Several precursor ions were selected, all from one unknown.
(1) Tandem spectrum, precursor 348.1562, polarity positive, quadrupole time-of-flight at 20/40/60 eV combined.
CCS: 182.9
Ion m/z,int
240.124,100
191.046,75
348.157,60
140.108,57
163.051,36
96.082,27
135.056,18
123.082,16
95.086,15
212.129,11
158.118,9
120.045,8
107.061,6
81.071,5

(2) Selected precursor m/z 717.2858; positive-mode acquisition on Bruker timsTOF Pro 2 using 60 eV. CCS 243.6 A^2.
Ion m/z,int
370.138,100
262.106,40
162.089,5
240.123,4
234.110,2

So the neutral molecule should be 347.1489 from 348.1562 as [M+H]+; 347.1483 from 717.2858 as [2M+Na]+.
1. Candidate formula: C17H21N3O5
2. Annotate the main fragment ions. from the [2M+Na]+ precursor, 370.138 C17H21N3NaO5+; 162.089 C8H13NNaO+
3. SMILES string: O=C(O)CCC1CCCN(C(=O)CCc2nc(-c3ccoc3)no2)C1
4. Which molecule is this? 3-(1-{3-[3-(furan-3-yl)-1,2,4-oxadiazol-5-yl]propanoyl}piperidin-3-yl)propanoic acid
